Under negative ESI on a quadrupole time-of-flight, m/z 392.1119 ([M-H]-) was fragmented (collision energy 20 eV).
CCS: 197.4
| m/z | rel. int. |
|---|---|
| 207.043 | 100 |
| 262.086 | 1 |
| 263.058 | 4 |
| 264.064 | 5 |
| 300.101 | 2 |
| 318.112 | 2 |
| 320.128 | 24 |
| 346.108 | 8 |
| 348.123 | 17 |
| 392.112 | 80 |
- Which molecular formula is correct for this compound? C20H18F3NO4
- Report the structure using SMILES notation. O=C(O)CN(C(=O)c1ccc(-c2cc(F)c(F)c(F)c2)cc1)C1CCOCC1
